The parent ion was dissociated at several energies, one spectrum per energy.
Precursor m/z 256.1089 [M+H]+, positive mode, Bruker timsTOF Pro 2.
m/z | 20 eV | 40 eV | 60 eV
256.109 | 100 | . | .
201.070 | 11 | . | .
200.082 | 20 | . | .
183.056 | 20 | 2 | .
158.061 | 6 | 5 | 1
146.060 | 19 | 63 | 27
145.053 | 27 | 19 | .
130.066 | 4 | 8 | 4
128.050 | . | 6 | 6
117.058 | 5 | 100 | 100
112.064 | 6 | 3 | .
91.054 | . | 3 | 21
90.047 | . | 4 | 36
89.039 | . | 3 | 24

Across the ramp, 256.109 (C14H14N3O2+) is the base peak at the low end and 117.058 (C8H7N+) at the high end.
1. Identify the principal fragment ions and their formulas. 200.082 C11H10N3O+; 146.060 C9H8NO+; 145.053 C9H7NO+; 117.058 C8H7N+
2. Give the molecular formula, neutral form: C14H13N3O2
3. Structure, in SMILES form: CCc1nnc(COc2cnc3ccccc3c2)o1
4. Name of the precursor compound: 3-[(5-ethyl-1,3,4-oxadiazol-2-yl)methoxy]quinoline
